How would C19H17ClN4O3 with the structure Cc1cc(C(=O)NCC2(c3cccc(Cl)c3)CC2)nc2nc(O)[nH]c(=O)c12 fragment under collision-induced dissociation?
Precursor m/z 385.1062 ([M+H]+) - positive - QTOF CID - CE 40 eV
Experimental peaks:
204.0410 <1.00> "C9H6N3O3+", 130.0781 <0.32> "C10H10+", 165.0471 <0.17> "C10H10Cl+", 129.0702 <0.16> "C10H9+", 182.0739 <0.11> "C10H13ClN+", 125.0157 <0.10> "C7H6Cl+", 137.0156 <0.10> "C8H6Cl+", 186.0303 <0.08> "C9H4N3O2+", 128.0623 <0.04> "C10H8+", 176.0458 <0.03> "C8H6N3O2+", 115.0547 <0.03> "C9H7+", 133.0402 <0.02>
Collision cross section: 186.0
